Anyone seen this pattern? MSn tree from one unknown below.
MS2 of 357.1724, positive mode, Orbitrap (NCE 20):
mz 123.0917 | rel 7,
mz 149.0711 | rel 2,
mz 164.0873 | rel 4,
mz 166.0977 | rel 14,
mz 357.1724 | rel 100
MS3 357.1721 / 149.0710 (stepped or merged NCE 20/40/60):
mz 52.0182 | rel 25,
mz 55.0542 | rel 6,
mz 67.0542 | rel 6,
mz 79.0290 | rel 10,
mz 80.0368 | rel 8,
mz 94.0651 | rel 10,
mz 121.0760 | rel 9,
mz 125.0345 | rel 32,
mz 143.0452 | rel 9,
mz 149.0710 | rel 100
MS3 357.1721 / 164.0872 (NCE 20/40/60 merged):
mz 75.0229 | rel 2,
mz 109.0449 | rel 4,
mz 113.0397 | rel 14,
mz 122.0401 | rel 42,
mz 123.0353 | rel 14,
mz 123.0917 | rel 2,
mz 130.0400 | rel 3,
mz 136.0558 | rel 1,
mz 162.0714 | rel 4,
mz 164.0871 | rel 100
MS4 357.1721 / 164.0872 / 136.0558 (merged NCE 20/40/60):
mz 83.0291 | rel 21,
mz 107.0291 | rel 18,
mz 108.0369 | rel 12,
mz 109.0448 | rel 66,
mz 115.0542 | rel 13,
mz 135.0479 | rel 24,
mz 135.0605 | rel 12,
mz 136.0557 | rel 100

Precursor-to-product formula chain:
C19H22FN4O2+, minus C11H13FN2O gives C8H9N2O+
C19H22FN4O2+, minus C9H11N3O2 gives C10H11FN+, minus C2H4 gives C8H7FN+
What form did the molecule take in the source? [M+H]+. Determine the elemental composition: C19H21FN4O2. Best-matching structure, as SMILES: c1nc2n(c1C(=O)NC1CCCN(c3ccccc3F)C1=O)CCCC2.
